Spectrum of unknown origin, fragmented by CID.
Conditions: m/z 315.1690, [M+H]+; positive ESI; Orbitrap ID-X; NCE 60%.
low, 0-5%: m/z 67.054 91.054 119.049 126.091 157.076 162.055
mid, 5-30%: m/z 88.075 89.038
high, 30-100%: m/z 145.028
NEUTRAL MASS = 314.1630
PRECURSOR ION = C18H23N2O3+
FRAGMENTS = 162.055 C9H8NO2+, 157.076 C10H9N2+, 145.028 C9H5O2+, 126.091 C7H12NO+, 89.038 C7H5+, 88.075 C4H10NO+, 67.054 C5H7+
FORMULA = C18H22N2O3
RDBE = 9
GROUPS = amide; tertiary amine; benzene ring; morpholine; furan
SMILES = O=C(NCC1(N2CCOCC2)CCC1)c1cc2ccccc2o1
